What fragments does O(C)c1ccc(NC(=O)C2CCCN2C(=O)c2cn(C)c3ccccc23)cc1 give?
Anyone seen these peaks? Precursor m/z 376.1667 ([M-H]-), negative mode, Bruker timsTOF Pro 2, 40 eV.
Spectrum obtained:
(106.0301,6) [C6H4NO-]
(107.0380,70) [C6H5NO-]
(122.0609,3) [C7H8NO-]
(134.0250,100) [C7H4NO2-]
(225.0675,33) [C13H9N2O2-]
(227.1187,8) [C14H15N2O-]
(238.0740,3) [C14H10N2O2-]
(253.0985,23) [C15H13N2O2-]
CCS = 198.2
